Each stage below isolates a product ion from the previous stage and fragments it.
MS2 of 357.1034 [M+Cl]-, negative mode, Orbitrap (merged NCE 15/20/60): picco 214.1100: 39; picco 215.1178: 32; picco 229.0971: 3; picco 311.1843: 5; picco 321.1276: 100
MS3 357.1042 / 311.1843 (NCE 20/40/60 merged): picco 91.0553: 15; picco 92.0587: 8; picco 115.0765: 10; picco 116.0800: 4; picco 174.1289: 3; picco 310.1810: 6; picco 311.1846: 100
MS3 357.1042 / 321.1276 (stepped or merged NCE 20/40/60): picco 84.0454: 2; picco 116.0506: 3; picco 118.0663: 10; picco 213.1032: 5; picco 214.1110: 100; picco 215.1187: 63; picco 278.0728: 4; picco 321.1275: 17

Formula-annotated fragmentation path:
C16H22ClN2O3S-, minus ClH gives C16H21N2O3S-
1. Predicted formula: C16H22N2O3S
2. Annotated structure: CC(C)S(=O)(=O)Nc1ccc2c(c1)CN(C(=O)C1CC1)CC2
